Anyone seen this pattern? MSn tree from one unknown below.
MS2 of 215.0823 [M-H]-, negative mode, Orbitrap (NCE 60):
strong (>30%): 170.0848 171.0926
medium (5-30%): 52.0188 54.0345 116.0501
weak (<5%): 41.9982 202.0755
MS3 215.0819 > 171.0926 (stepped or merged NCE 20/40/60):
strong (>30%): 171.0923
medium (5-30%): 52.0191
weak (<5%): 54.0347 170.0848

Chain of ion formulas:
C12H11N2O2- -(CO2)-> C11H11N2-
Q: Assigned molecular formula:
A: C12H12N2O2
Q: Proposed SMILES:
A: Cc1cccc(-c2nc(C(=O)O)c(C)[nH]2)c1
